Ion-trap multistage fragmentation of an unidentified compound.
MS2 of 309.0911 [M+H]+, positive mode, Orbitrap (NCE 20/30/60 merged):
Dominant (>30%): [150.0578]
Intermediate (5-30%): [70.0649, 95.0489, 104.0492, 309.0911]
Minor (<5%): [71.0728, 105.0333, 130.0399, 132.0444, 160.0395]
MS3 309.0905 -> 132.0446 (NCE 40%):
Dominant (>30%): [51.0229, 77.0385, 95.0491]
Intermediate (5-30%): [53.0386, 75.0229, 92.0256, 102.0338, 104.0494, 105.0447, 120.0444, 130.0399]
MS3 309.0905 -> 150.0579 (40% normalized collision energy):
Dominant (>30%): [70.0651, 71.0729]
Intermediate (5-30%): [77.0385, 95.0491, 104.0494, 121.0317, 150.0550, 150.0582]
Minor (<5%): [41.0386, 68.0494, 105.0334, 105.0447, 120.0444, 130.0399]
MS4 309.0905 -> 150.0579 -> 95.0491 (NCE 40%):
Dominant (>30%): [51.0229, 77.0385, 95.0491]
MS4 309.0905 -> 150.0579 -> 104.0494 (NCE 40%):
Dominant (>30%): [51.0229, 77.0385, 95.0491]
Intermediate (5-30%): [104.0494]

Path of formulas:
C14H17N2O4S+ -(C6H11NO3S)-> C8H6NO+
C14H17N2O4S+ -(C9H5NO2)-> C5H12NO2S+
formula	C14H16N2O4S
smiles	n1oc2ccccc2c1CC(=O)N1CCC(S(C)(=O)=O)C1
name	2-(1,2-benzoxazol-3-yl)-1-(3-methanesulfonylpyrrolidin-1-yl)ethan-1-one
